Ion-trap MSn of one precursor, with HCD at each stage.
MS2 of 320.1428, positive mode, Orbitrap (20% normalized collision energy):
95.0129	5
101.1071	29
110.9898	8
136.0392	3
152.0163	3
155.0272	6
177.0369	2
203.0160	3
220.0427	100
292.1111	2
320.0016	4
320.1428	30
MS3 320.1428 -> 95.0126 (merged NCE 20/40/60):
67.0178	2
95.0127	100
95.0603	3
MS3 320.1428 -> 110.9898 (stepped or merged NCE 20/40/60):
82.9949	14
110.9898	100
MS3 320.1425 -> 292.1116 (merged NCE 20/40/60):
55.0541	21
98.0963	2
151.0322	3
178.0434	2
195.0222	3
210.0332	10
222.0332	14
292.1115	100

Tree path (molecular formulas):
C16H22N3O2S+ -(C11H19N3S)-> C5H3O2+
C16H22N3O2S+ -(C2H4)-> C14H18N3O2S+
Adduct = [M+H]+
Formula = C16H21N3O2S
Smiles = c1(C(=O)NCC(c2ccsc2)N2CCN(C)CC2)ccco1
